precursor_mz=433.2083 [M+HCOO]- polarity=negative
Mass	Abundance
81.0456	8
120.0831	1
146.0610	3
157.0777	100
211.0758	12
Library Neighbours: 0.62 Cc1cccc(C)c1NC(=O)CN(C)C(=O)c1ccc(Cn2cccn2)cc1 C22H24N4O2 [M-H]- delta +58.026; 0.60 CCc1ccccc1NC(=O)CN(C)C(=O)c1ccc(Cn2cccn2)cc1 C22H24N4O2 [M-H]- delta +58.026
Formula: C21H26F2N4O
Fragments: 157.0777 C10H9N2-; 81.0456 C4H5N2-
Smiles: Cc1nccn1-c1ccc(C(C)NC(=O)NC2CCC3(CC2)CC3(F)F)cc1
Name: 3-{1,1-difluorospiro[2.5]octan-6-yl}-1-{1-[4-(2-methyl-1H-imidazol-1-yl)phenyl]ethyl}urea
Instrument: Bruker timsTOF Pro 2
Collision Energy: 60 eV
Ccs: 211.8
